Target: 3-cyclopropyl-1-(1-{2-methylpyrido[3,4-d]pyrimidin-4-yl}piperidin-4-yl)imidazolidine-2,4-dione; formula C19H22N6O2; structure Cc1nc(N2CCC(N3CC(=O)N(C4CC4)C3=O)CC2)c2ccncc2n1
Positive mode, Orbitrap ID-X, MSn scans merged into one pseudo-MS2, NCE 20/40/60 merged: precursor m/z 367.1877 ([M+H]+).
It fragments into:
173.0821 | 100 "C9H9N4+"
367.1870 | 85 "C19H23N6O2+"
76.0180 | 43 "C5H2N+"
146.0711 | 37 "C8H8N3+"
144.0554 | 34 "C8H6N3+"
68.0493 | 28 "C4H6N+"
103.0289 | 20 "C6H3N2+"
78.0337 | 15 "C5H4N+"
227.1291 | 14 "C13H15N4+"
179.0815 | 13 "C9H11N2O2+"
121.0394 | 10 "C6H5N2O+"
41.0386 | 7 "C3H5+"
